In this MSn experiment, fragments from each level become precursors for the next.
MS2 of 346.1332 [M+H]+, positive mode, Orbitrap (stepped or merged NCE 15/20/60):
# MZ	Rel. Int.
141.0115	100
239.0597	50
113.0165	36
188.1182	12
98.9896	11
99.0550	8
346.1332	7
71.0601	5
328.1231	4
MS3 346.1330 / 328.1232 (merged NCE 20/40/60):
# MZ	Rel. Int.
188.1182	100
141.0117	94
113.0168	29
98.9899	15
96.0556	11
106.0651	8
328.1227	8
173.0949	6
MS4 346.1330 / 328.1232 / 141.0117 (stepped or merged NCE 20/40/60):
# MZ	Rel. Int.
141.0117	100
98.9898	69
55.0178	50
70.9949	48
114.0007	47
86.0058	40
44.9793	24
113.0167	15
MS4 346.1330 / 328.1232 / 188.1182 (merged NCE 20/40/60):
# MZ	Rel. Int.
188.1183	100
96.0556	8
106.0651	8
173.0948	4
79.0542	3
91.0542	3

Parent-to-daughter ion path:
C16H20N5O2S+, minus H2O gives C16H18N5OS+, minus C11H13N3 gives C5H5N2OS+
C16H20N5O2S+, minus H2O gives C16H18N5OS+, minus C5H4N2OS gives C11H14N3+
formula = C16H19N5O2S
smiles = CC(CC(=O)Nc1ccccc1C)=NNC(=O)Cc1csc(N)n1
